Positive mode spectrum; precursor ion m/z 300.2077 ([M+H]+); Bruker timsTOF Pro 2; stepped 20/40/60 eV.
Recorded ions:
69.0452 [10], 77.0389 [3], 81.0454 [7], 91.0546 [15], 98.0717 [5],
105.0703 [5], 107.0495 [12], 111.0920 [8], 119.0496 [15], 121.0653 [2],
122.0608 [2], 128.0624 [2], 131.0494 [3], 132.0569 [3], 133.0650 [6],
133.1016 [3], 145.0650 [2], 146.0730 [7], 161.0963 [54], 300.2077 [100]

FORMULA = C18H25N3O
GROUPS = secondary amine; benzene ring; imidazole
SMILES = CC(C)n1cncc1CNC1CC(C)(C)Oc2ccccc21
NAME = 2,2-dimethyl-N-{[1-(propan-2-yl)-1H-imidazol-5-yl]methyl}-3,4-dihydro-2H-1-benzopyran-4-amine
